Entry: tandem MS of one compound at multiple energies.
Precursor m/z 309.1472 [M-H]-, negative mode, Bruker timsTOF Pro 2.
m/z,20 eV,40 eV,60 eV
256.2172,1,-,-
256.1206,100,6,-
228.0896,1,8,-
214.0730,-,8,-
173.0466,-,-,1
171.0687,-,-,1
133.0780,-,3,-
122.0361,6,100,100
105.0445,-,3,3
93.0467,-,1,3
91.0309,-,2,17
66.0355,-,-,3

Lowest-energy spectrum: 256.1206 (C13H14N5O-) on top. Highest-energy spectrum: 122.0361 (C5H4N3O-) on top.
fragments	256.1206 C13H14N5O-, 122.0361 C5H4N3O-, 91.0309 C5H3N2-
formula	C16H18N6O
smiles	Cc1cc(NC(=O)c2ccc(NC3CC3)nc2)n(CCC#N)n1
name	N-[1-(2-cyanoethyl)-3-methyl-1H-pyrazol-5-yl]-6-(cyclopropylamino)pyridine-3-carboxamide
